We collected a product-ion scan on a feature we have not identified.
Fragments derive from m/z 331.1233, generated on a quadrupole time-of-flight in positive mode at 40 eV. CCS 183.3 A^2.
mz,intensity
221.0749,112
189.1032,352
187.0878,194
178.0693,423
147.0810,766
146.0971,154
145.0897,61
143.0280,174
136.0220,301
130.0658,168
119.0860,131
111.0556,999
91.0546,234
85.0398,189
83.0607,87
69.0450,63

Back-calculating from [M+H]+, 331.1233 - 1.0073 yields a neutral mass of 330.1160 Da.
10 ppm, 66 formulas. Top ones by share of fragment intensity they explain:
C13H19FN4O3S -0.5 ppm, 99%
C14H23N2O3PS -2.0 ppm, 100%
C16H18N4O2S +3.0 ppm, 99%
Fragment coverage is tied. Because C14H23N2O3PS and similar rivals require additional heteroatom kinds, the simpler C16H18N4O2S is chosen (+3.0 ppm; RDBE 10).
Which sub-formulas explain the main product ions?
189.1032 C11H13N2O+, loss of C5H6N2OS
187.0878 C11H11N2O+, loss of C5H8N2OS
111.0556 C5H7N2O+, loss of C11H12N2OS
91.0546 C7H7+, loss of C9H12N4O2S; benzyl/tropylium
85.0398 C3H5N2O+, loss of C13H14N2OS
Annotation: Cc1nnc(C(C)Sc2nnc(-c3ccc(C(C)C)cc3)o2)o1, C16H18N4O2S
